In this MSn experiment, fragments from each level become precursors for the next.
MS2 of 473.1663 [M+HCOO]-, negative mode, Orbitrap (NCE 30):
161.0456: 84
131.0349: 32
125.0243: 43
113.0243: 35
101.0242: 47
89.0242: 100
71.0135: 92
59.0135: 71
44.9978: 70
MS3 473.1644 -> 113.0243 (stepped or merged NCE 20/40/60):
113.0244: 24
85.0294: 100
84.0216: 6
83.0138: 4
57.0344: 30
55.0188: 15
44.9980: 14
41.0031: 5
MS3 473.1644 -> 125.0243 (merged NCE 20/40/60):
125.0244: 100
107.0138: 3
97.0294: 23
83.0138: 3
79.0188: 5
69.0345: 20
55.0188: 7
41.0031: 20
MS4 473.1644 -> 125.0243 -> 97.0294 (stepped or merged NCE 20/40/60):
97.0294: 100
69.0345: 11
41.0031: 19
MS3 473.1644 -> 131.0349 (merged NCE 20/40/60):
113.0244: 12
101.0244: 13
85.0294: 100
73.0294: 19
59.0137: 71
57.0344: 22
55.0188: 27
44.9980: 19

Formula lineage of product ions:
C21H29O12- -(C16H24O9)-> C5H5O3-
C21H29O12- -(C15H24O9)-> C6H5O3- -(CO)-> C5H5O2-
C21H29O12- -(C16H22O8)-> C5H7O4-
1. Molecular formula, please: C20H28O10
2. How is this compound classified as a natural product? Shikimates and Phenylpropanoids / Phenylpropanoids (C6-C3) / Cinnamic acids and derivatives
3. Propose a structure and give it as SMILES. OCC1OC(OCC2OC(OCC=Cc3ccccc3)C(O)C(O)C2O)C(O)C1O
4. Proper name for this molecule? Rosarin
5. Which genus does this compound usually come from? Rhodiola
